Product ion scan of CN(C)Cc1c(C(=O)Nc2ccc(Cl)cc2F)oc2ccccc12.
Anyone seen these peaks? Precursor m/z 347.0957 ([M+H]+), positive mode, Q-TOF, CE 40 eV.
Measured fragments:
strong (>30%): 183.9964 302.0381 156.0015
medium (5-30%): 274.0430 238.0667 239.0735
